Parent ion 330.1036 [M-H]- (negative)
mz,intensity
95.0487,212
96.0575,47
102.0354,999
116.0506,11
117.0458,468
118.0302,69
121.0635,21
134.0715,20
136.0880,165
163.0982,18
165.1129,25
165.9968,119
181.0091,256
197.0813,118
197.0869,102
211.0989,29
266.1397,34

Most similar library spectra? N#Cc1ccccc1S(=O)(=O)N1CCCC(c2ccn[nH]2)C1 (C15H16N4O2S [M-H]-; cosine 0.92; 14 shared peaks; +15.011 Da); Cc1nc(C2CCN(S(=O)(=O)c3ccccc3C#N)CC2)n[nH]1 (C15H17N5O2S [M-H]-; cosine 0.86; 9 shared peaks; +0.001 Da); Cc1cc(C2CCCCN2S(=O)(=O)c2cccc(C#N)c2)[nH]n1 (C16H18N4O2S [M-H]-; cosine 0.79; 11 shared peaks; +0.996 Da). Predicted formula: C15H17N5O2S. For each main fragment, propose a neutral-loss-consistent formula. 181.0091 C7H5N2O2S-; 165.9968 C7H4NO2S-; 136.0880 C7H10N3-; 117.0458 C7H5N2-; 102.0354 C7H4N-; 96.0575 C4H6N3-. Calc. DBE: 10. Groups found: nitrile; sulfonamide; benzene ring; piperidine. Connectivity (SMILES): Cc1nc(C2CCCN(S(=O)(=O)c3ccccc3C#N)C2)n[nH]1. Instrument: Bruker timsTOF Pro 2. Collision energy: 40 eV. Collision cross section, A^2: 169.2.
